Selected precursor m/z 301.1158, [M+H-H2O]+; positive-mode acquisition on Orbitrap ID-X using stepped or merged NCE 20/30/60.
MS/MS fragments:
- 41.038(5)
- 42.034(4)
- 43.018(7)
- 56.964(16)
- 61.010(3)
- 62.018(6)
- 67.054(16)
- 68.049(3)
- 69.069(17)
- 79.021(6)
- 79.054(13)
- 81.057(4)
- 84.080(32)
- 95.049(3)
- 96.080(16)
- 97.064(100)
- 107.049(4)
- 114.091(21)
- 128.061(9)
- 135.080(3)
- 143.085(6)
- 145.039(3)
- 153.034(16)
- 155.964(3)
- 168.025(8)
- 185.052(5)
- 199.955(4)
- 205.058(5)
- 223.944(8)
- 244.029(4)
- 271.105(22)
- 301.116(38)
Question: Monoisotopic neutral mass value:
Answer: 318.1191
Question: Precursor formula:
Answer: C14H16F3N2O2+
Question: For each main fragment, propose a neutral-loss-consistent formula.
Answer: 271.105 C13H14F3N2O+, 114.091 C6H12NO+, 97.064 C6H9O+, 96.080 C6H10N+, 84.080 C5H10N+, 79.054 C6H7+, 69.069 C5H9+, 67.054 C5H7+
Question: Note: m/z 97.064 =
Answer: C6H9O+
Question: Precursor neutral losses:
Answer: CH2O (formaldehyde) to 271.105
Question: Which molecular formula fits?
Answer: C14H17F3N2O3
Question: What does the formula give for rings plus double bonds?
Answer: 6
Question: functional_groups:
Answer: alcohol, urea, benzene ring, trifluoromethyl
Question: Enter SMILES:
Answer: C1COCCC1(O)CNC(=O)Nc1ccccc1C(F)(F)F
